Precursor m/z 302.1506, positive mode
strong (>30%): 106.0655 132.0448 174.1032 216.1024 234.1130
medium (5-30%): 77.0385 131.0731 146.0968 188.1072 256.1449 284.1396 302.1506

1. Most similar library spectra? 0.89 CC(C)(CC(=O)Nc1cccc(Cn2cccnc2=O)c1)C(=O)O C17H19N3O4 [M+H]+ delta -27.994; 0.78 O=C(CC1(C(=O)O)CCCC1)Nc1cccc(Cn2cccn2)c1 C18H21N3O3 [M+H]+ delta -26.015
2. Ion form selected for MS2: [M+H]+
3. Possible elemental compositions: C9H25ClN5O2P (-0.4 ppm), C10H25Cl2N5O (-1.0 ppm), C16H19N3O3 (+2.3 ppm), C10H21F2N3O5 (-5.3 ppm), C9H16FN9O2 (+7.4 ppm); 30 CHNOPSFCl formulas within 10 ppm
4. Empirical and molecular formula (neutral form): C16H19N3O3
5. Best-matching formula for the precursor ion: C16H20N3O3+
6. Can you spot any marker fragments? 77.0385 = phenyl
7. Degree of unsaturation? 9
8. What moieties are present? carboxylic acid; amide; benzene ring; pyrazole
9. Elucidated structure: CC(C)(CC(=O)Nc1cccc(Cn2cccn2)c1)C(=O)O
10. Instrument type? Bruker timsTOF Pro 2
11. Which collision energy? stepped 20/40/60 eV
12. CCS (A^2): 169.0
